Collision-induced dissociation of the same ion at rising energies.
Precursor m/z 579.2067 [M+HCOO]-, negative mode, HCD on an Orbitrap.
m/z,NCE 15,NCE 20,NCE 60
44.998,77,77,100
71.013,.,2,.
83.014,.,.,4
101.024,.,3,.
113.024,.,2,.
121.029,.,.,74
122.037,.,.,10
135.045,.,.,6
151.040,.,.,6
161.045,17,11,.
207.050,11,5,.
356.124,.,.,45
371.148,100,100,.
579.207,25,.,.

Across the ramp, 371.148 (C21H23O6-) is the base peak at the low end and 44.998 (CHO2-) at the high end.
Peak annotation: 371.148 C21H23O6-; 356.124 C20H20O6-; 161.045 C6H9O5-; 121.029 C7H5O2-; 44.998 CHO2-
Which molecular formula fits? C27H34O11
npclassifier: Shikimates and Phenylpropanoids; Lignans
Annotated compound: Phillyrin
Please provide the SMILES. COc1ccc(C2OCC3C(c4ccc(OC5OC(CO)C(O)C(O)C5O)c(OC)c4)OCC23)cc1OC
